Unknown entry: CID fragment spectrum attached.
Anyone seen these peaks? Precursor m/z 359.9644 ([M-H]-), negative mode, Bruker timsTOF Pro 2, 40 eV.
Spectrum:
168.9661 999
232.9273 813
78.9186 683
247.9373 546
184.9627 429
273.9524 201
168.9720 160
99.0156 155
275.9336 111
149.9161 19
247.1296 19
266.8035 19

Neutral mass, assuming [M-H]-: 359.9644 + 1.0073 = 360.9717 Da.
Elemental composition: C11H12BrN3O4S, -4.2 ppm, RDBE 7.
Assigned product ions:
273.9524 C9H9BrNO2S-, loss of C2H2N2O2
247.9373 C7H7BrNO2S-, loss of C4H4N2O2
232.9273 C7H6BrO2S-, loss of C4H5N3O2
168.9661 C7H6Br-, loss of C4H5N3O4S
78.9186 Br-, loss of C11H11N3O4S; bromide
Result: 4-bromo-3-methyl-N-[2-(5-oxo-2,5-dihydro-1,2,4-oxadiazol-3-yl)ethyl]benzene-1-sulfonamide | C11H12BrN3O4S | Cc1cc(S(=O)(=O)NCCc2nc(=O)o[nH]2)ccc1Br
Alternative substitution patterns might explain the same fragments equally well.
